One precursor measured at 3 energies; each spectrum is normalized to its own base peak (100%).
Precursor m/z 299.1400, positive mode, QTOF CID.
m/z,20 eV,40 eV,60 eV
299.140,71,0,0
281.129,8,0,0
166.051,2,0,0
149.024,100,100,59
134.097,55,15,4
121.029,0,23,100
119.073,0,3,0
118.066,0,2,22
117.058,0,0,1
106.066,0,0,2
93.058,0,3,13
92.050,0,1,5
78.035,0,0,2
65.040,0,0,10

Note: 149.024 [C8H5O3+] is the top peak at low CE, replaced by 121.029 [C7H5O2+] once the energy is high.
Q: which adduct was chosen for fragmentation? [M+H]+
Base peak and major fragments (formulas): 149.024 C8H5O3+, 134.097 C9H12N+, 121.029 C7H5O2+, 118.066 C8H8N+, 93.058 C6H7N+, 65.040 C5H5+
Based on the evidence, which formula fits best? C17H18N2O3
SMILES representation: CC(C)C(NC(=O)c1ccc2c(c1)OCO2)c1ccccn1
